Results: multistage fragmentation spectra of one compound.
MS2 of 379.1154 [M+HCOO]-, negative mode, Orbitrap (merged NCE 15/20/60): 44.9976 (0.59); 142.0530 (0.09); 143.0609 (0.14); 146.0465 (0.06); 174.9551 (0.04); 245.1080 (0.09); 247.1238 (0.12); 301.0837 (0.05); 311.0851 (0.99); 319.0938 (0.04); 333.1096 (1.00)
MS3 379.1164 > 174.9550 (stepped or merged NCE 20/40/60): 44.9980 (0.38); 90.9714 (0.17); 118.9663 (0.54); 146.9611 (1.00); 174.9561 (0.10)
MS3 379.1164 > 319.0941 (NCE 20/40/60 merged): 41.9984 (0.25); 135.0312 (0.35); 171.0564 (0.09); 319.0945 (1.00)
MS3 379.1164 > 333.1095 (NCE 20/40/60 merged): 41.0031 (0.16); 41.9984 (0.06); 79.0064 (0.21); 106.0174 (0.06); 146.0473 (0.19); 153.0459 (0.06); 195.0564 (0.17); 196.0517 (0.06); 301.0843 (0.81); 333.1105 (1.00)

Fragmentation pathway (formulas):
C18H15N6O4- -(C2H4O2)-> C16H11N6O2-
C18H15N6O4- -(CH2O2)-> C17H13N6O2-
{"formula": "C17H14N6O2", "smiles": "COc1ccc2nnc(CNC(=O)c3ccc4ncccc4c3)n2n1"}
